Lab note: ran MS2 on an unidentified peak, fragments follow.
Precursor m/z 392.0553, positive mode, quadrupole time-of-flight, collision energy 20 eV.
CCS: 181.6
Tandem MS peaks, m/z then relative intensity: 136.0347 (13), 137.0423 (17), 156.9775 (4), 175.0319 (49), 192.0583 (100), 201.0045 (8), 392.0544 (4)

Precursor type [M+H]+; M(neutral) = 392.0553 - 1.0073 = 391.0480 Da.
Elemental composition C14H15F2N3O4S2 (+2.1 ppm, RDBE 8), picked from 192 formulas within 10 ppm.
Explained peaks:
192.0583 C6H8F2N3O2+, loss of C8H8O2S2
175.0319 C6H5F2N2O2+, loss of C8H11NO2S2
156.9775 C6H5OS2+, loss of C8H11F2N3O3
137.0423 C8H9S+, loss of C6H7F2N3O4S
Substructure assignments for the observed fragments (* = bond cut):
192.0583 *NC(=O)c1cc(OC(F)F)n(C)n1
175.0319 *C(=O)c1cc(OC(F)F)n(C)n1
Spectrum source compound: CC1CC(NC(=O)c2cc(OC(F)F)n(C)n2)c2ccsc2S1(=O)=O, C14H15F2N3O4S2.
